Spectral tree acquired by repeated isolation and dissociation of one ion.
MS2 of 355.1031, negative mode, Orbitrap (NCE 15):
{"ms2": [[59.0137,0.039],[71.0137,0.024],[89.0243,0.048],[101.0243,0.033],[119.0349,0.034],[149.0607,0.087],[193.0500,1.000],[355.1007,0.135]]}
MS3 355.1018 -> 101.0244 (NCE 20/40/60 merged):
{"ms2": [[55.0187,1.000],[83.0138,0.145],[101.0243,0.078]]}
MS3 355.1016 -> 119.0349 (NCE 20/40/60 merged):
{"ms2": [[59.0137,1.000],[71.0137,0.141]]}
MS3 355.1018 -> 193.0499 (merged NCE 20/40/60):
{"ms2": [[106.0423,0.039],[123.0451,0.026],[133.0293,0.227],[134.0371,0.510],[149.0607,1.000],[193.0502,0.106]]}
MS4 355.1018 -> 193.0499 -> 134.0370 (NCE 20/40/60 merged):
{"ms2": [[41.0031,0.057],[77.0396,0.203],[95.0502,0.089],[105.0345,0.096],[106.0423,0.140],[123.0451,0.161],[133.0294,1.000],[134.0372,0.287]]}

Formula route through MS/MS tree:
C16H19O9- -(C12H14O6)-> C4H5O3-
C16H19O9- -(C12H12O5)-> C4H7O4-
C16H19O9- -(C6H10O5)-> C10H9O4- -(C2H3O2)-> C8H6O2-
How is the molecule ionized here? [M-H]-
Empirical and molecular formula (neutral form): C16H20O9
Predicted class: Organooxygen compounds / Carbohydrates and carbohydrate conjugates
Structure, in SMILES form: COc1ccc(C=CC(=O)O)c(OC2OC(CO)C(O)C(O)C2O)c1
Best-documented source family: Asteraceae
